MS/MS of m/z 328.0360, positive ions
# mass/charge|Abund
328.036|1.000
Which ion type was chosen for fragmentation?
[M+H]+
Calc. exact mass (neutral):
327.0289
Elemental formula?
C13H8F3N3O2S
MS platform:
Orbitrap ID-X
CE:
20% (normalized)
